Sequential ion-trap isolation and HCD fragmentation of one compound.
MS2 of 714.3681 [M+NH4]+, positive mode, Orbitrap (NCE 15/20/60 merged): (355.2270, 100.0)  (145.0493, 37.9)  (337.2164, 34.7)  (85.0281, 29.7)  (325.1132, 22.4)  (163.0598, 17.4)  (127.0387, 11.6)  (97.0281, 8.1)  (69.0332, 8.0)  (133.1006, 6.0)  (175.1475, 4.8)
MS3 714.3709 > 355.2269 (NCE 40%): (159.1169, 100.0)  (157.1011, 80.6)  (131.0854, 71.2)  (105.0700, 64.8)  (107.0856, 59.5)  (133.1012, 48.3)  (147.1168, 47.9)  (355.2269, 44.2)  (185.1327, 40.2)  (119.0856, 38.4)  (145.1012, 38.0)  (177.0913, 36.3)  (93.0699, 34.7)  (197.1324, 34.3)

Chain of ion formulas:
C35H56NO14+ -(C12H25NO11)-> C23H31O3+
Q: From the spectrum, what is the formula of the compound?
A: C35H52O14
Q: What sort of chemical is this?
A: Steroids and steroid derivatives / Steroidal glycosides
Q: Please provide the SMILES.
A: CC12CCC(OC3OC(CO)C(O)C(OC4OC(CO)C(O)C(O)C4O)C3O)CC1=CCC1C2CCC2(C)C(=C3COC(=O)C3)CCC12O
